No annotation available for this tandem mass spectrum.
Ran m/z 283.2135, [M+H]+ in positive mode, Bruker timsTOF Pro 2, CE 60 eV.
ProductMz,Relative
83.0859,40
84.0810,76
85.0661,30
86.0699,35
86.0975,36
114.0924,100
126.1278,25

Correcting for [M+H]+, the parent compound comes out at 283.2135 - 1.0073 = 282.2062 Da.
3 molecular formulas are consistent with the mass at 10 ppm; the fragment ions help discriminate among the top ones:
C11H27FN4O3 -1.8 ppm, 10%
C14H26N4O2 +2.3 ppm, 100%
C9H27ClN8 +5.3 ppm, 10%
Fragment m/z 114.0924 (C6H12NO+) is derivable from C14H26N4O2 only; C9H27ClN8 lacks the atoms for it.
C14H26N4O2 explains the most fragment signal, so it is taken as the formula (+2.3 ppm, 4 rings plus double bonds).
Candidate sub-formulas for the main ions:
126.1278 C8H16N+, loss of C6H11N3O2
114.0924 C6H12NO+, loss of C8H15N3O
86.0975 C5H12N+, loss of C9H15N3O2
86.0699 C3H8N3+, loss of C11H19NO2
85.0661 C5H9O+, loss of C9H18N4O
84.0810 C5H10N+, loss of C9H17N3O2
83.0859 C6H11+, loss of C8H16N4O2
Compound: CCN(Cc1nc(N(C)C)no1)C1CCOC(C)(C)C1; Formula: C14H26N4O2
